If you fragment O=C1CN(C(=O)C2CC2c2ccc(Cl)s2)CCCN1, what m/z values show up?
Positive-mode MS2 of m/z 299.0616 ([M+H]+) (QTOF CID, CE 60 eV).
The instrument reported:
156.9876 <6>  150.0138 <52>  130.9720 <4>  122.0189 <100>  121.0111 <46>  113.0159 <3>  96.0035 <3>  78.0471 <12>  77.0392 <6>
